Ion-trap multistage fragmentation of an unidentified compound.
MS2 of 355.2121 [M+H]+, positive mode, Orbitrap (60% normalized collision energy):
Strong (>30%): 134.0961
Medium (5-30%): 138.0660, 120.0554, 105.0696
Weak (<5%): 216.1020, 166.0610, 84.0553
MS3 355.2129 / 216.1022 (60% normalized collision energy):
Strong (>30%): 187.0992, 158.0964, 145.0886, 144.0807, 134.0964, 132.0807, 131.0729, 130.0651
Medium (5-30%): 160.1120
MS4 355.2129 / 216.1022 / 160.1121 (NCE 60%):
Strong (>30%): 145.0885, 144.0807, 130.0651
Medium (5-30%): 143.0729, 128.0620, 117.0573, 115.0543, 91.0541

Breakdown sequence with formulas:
C20H27N4O2+, minus C7H13N3 gives C13H14NO2+, minus C2O2 gives C11H14N+
What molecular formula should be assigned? C20H26N4O2
Annotation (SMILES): Cc1cccc(N2CC(C(=O)Nc3ccnn3C(C)(C)C)CC2=O)c1C
